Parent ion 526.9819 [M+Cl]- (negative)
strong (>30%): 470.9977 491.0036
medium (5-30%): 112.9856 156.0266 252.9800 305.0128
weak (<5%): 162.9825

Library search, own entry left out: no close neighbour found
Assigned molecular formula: C17H9ClF8N2O4
Major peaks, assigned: 491.0036 C17H8ClF8N2O4-, 470.9977 C17H7ClF7N2O4-, 112.9856 C2F3O2-
Which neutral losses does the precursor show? ClH (hydrogen chloride) to 491.0036
Based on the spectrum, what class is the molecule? Benzenoids / Phenol ethers
Structural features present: amide; imide; urea; benzene ring; trifluoromethyl; aryl fluoride; aryl chloride
Suggested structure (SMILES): O=C(NC(=O)c1c(F)cccc1F)Nc1ccc(OC(F)(F)C(F)OC(F)(F)F)c(Cl)c1
Name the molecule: Novaluron
Which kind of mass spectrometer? Orbitrap ID-X
CE: NCE 15%
